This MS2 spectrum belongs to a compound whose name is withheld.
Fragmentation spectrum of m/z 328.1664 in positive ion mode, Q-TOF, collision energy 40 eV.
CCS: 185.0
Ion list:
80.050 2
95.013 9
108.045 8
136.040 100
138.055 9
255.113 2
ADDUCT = [M+H]+
FORMULA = C18H21N3O3
SMILES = O=c1ccc(C(=O)N2CCN(c3cccc(OC)c3)CC2)cn1C
